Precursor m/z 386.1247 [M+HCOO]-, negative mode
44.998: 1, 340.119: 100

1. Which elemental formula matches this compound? C19H19NO5
2. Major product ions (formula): 340.119 C19H18NO5-
3. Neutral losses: CH2O2 (formic acid from the adduct) to 340.119
4. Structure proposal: COC(=O)c1ccc(C(=O)NCC2(O)CCOc3ccccc32)cc1
5. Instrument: Orbitrap ID-X
6. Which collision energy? NCE 15
